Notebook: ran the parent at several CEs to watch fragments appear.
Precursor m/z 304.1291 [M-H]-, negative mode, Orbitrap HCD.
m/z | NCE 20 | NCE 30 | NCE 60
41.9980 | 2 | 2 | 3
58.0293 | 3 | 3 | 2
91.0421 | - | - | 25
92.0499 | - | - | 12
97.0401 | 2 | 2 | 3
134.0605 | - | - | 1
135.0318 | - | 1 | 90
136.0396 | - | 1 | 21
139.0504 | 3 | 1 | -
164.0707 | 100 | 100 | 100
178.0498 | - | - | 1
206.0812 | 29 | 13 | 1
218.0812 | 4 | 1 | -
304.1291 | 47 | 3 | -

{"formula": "C15H19N3O4", "smiles": "CCOC(=O)c1ccccc1NC(=O)CC1NCCNC1=O", "name": "Ethyl 2-[[2-(3-oxopiperazin-2-yl)acetyl]amino]benzoate"}
